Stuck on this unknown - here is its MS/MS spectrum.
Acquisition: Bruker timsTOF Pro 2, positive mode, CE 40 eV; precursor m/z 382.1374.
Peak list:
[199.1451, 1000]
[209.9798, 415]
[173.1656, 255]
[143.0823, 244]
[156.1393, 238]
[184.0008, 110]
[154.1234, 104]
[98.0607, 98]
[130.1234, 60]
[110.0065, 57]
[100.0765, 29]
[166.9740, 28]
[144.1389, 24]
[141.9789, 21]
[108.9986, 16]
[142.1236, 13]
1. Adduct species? [M+H]+
2. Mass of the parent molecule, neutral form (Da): 381.1293
3. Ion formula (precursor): C16H24N5O2S2+
4. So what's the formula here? C16H23N5O2S2
5. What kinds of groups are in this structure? tertiary amine, urea, morpholine, thiophene
6. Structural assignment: CC(C)CN1CCOC(CNC(=O)Nc2nnc(-c3ccsc3)s2)C1
